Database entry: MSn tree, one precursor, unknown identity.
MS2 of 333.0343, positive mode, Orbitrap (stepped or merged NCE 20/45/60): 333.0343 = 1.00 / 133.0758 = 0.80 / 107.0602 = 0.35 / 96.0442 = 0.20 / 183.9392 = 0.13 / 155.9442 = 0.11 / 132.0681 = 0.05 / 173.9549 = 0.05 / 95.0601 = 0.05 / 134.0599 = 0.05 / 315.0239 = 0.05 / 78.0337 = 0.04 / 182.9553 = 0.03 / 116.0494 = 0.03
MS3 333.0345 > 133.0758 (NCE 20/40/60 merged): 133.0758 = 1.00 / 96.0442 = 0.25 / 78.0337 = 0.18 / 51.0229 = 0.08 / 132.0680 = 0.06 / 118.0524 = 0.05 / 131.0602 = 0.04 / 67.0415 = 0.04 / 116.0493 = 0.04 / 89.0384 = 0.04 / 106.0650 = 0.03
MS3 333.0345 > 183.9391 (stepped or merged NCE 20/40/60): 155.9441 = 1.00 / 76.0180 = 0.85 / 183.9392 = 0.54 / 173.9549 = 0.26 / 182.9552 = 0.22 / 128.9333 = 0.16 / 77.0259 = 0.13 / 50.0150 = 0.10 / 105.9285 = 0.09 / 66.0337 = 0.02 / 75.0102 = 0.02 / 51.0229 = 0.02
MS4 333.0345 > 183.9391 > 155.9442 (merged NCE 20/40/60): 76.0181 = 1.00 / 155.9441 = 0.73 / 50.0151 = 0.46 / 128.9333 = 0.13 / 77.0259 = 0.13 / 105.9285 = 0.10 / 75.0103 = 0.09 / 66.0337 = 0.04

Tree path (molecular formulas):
C14H14BrN4O+ -(C6H5BrN2O)-> C8H9N2+
C14H14BrN4O+ -(C8H11N3)-> C6H3BrNO+ -(CO)-> C5H3BrN+
Question: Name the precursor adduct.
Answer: [M+H]+
Question: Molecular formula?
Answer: C14H13BrN4O
Question: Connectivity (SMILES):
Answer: O=C(NC1CN(c2ccccn2)C1)c1cncc(Br)c1
